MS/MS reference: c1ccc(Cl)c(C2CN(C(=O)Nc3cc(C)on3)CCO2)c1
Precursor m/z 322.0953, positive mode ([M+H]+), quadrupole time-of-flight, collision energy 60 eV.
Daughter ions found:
[91.0548,498] C7H7+; [103.0545,574] C8H7+; [117.0595,513] C8H7N+; [118.0655,870] C8H8N+; [119.0729,476] C8H9N+; [125.0157,796] C7H6Cl+; [130.0655,1000] C9H8N+; [144.0812,370] C10H10N+
CCS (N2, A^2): 171.3
